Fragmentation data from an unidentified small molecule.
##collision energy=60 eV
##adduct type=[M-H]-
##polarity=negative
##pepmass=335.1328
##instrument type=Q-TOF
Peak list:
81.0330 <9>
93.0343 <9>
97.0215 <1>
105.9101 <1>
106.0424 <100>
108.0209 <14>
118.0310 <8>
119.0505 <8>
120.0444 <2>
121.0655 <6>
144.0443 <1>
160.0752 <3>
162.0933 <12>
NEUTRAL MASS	336.1398
PRECURSOR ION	C16H17F2N4O2-
FORMULA	C16H18F2N4O2
SMILES	CC1COc2ccccc2CN1C(=O)Nc1cnn(CC(F)F)c1
